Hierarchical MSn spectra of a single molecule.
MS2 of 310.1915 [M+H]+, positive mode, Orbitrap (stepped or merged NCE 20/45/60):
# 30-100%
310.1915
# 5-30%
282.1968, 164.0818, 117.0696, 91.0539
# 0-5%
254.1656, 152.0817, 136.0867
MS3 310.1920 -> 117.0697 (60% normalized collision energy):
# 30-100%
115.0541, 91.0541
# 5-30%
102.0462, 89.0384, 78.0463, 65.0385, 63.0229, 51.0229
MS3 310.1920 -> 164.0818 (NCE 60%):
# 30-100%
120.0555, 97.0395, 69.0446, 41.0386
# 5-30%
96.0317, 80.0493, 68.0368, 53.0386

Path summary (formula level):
C19H24N3O+ -(C10H15N3O)-> C9H9+
C19H24N3O+ -(C11H14)-> C8H10N3O+
What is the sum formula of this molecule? C19H23N3O
Proposed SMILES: O=c1c(N2CCC(Cc3ccccc3)CC2)nccn1C1CC1
